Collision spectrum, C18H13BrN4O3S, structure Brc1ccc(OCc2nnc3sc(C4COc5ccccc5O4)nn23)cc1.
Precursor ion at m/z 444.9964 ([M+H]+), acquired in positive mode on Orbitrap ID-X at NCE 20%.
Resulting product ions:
Abundant (above 30% of base peak): [273.0442, 274.0522, 444.9962]
Less abundant (5-30%): [83.9901, 135.0440, 336.9751]
Low abundance (below 5%): [136.0756, 176.9907, 215.0270, 266.9859, 414.9859]
